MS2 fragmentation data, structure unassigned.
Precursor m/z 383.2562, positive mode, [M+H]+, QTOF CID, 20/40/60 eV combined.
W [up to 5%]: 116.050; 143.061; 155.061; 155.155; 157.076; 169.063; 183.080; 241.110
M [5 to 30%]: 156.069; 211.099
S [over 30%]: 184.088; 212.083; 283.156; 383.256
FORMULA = C21H30N6O
SMILES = Cc1ccc(Nc2cccc(C(=O)NCC(C)CN3CCN(C)CC3)c2)nn1
